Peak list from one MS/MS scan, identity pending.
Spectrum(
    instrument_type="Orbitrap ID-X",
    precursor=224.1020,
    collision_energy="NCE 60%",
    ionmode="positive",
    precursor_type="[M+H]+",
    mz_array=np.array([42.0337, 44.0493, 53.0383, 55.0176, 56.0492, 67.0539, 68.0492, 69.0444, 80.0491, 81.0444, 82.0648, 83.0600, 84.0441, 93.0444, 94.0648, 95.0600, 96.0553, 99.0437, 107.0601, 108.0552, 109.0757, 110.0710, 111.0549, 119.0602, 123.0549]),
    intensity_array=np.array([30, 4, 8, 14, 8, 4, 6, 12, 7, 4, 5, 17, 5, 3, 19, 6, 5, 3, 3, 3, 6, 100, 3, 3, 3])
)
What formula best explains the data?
C10H13N3O3
SMILES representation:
Cn1cc(N2CC(C(=O)O)CCC2=O)cn1
